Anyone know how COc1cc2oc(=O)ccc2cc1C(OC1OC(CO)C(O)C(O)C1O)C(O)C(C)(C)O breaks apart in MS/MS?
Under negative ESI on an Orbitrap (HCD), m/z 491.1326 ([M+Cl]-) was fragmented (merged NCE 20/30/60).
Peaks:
59.013 106 = C2H3O2-, 71.013 111 = C3H3O2-, 113.024 120 = C5H5O3-, 121.029 70, 175.039 124 = C10H7O3-, 191.034 128, 203.034 160 = C11H7O4-, 261.076 79 = C14H13O5-, 300.026 906, 315.049 1000, 335.075 68, 491.131 85
